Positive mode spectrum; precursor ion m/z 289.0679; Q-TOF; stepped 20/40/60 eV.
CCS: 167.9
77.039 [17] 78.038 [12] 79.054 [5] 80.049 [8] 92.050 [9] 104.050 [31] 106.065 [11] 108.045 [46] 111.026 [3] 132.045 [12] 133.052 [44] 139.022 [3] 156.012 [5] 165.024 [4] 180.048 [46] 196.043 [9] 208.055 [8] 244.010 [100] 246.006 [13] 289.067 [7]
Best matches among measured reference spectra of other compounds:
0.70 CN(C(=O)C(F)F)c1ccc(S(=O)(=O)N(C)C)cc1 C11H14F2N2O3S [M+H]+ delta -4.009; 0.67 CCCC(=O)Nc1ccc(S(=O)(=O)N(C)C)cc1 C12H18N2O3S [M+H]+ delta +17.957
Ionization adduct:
[M+H]+
Provide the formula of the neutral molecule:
C11H16N2O3S2
Which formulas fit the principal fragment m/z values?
244.010 C9H10NO3S2+; 180.048 C9H10NOS+; 133.052 C8H7NO+
Q: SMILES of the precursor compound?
S(=O)(=O)(c1ccc(NC(=O)CSC)cc1)N(C)C
